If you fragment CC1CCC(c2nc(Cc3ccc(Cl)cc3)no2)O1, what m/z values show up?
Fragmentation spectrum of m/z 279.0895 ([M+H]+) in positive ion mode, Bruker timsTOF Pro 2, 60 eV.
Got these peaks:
strong (>30%): 89.039 [C7H5+] 125.016 [C7H6Cl+] 132.069 [C8H8N2+]
medium (5-30%): 67.054 [C5H7+] 85.065 [C5H9O+] 90.047 [C7H6+] 99.001 104.050 131.061 [C8H7N2+]
weak (<5%): 63.023 65.039 [C5H5+]
CCS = 160.0
